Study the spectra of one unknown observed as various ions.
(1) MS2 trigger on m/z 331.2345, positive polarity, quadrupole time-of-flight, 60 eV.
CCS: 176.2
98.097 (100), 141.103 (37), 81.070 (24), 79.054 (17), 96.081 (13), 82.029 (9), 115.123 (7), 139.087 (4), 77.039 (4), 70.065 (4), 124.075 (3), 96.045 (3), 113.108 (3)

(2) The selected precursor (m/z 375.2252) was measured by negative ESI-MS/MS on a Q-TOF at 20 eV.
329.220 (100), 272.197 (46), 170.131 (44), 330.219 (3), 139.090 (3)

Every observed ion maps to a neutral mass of 330.2272 from 331.2345 as [M+H]+, 330.2270 from 375.2252 as [M+HCOO]-.
From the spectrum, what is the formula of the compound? C15H30N4O4
Major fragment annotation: from the [M+HCOO]- precursor, 329.220 C15H29N4O4-; 170.131 C8H16N3O-
Structure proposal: CNC(=O)NCC1CCCCN1C(=O)NC(CCOC)COC
